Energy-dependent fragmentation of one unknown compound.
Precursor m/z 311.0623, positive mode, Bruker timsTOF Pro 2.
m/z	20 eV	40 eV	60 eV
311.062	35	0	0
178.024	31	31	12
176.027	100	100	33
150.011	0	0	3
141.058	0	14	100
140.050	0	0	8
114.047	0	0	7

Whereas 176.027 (C10H7ClN+) is the most intense fragment under gentle conditions, 141.058 (C10H7N+) prevails under harsh ones.
Adduct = [M+H]+
Fragments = 176.027 C10H7ClN+; 141.058 C10H7N+
Formula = C14H15ClN2O2S
Smiles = O=S1(=O)CCC(NCc2ccc(Cl)c3cccnc23)C1
